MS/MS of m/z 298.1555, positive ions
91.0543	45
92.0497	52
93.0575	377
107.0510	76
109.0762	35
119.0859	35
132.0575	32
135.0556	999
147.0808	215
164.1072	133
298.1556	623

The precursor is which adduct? [M+H]+. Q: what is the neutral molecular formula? C17H19N3O2. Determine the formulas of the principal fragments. 164.1072 C10H14NO+; 147.0808 C10H11O+; 135.0556 C7H7N2O+; 119.0859 C9H11+; 107.0510 C7H7O+; 93.0575 C6H7N+; 92.0497 C6H6N+; 91.0543 C7H7+. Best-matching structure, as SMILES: O=C(NCc1cccnc1)N1CCCC1c1ccc(O)cc1. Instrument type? Bruker timsTOF Pro 2. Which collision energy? stepped 20/40/60 eV. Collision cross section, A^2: 170.3.
